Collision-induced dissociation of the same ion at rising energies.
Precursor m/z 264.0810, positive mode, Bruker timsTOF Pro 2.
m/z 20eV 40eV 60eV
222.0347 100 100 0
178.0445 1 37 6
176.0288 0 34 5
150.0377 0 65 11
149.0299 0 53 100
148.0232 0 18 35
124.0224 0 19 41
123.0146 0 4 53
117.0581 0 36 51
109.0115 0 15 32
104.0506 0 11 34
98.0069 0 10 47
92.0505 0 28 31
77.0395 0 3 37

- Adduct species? [M+H]+
- Composition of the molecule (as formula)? C12H13N3O2S
- Connectivity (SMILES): CC(C)n1nccc1C=Cc1ncc(C(=O)O)s1
